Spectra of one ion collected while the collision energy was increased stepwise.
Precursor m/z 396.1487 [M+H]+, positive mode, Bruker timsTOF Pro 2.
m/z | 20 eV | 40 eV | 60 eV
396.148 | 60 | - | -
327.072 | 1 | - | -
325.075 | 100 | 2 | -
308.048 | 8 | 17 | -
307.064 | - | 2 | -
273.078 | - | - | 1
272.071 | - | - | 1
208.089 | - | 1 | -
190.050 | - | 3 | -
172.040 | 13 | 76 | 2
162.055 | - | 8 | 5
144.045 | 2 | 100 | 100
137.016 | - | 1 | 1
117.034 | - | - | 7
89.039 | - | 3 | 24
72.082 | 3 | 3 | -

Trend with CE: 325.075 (C18H14ClN2O2+) dominant early, 144.045 (C9H6NO+) dominant late.
FORMULA	C22H22ClN3O2
SMILES	C1CCN(C(CNC(=O)c2cc3ccccc3c(=O)[nH]2)c2ccccc2Cl)C1
